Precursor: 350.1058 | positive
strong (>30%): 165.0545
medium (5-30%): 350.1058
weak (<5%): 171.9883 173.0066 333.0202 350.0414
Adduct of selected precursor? [M+H]+
Possible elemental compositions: C17H19NO5S (+0.4 ppm), C15H21F2NO2S2 (+1.0 ppm), C12H22F3NO3S2 (-2.3 ppm), C11H25Cl2N3O3S (-2.4 ppm), C10H16FN7O4S (+4.8 ppm); 44 CHNOPSFCl formulas within 5 ppm
What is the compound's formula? C17H19NO5S
Note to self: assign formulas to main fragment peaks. 165.0545 C9H9O3+
Please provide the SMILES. CCOC(=O)c1sc(NC(=O)c2c(OC)cccc2OC)cc1C
Which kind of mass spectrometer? Orbitrap ID-X
Collision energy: 20% (normalized)
